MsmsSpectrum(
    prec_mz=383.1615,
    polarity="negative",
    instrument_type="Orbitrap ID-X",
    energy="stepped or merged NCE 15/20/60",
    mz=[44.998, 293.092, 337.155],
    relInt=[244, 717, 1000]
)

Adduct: [M+HCOO]-
Neutral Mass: 338.1630
Candidate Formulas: C20H22N2O3 (+0.8 ppm), C13H22N8OS (-1.3 ppm), C18H24F2N2S (+1.4 ppm), C10H23FN8O2S (-4.7 ppm); 23 CHNOPSFCl formulas within 5 ppm
Formula: C20H22N2O3
Fragments: 337.155 C20H21N2O3-; 293.092 C17H13N2O3-
Smiles: CC(=O)N1CCc2ccc(NC(=O)c3ccc(OC(C)C)cc3)cc21
